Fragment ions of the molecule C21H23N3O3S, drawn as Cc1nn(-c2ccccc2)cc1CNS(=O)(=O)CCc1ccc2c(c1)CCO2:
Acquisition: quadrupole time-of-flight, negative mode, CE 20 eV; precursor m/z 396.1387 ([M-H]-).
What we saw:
- Strong (>30%): 250.066
- Medium (5-30%): 186.103 [C11H12N3-], 232.056 [C11H10N3OS-], 396.139 [C21H22N3O3S-]
- Weak (<5%): 145.077 [C9H9N2-]
Collision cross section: 199.2
